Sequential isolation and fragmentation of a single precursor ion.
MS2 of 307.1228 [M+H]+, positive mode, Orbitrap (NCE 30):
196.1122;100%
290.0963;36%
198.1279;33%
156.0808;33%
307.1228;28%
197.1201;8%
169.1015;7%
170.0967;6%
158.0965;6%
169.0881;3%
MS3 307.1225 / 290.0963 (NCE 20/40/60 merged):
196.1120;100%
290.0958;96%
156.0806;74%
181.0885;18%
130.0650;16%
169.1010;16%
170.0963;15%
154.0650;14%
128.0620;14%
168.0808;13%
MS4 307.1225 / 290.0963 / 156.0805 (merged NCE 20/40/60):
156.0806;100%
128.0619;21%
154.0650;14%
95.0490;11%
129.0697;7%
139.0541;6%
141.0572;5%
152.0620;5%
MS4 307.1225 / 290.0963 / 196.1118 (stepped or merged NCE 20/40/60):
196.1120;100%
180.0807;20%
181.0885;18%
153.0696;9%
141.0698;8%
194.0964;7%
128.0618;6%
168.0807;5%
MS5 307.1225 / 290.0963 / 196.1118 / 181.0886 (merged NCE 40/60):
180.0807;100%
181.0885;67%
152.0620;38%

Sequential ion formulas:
C14H19N4O2S+, minus H3N gives C14H16N3O2S+
FORMULA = C14H18N4O2S
SMILES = NS(=O)(=O)CCc1cn(-c2cccc3c2CCCC3)nn1
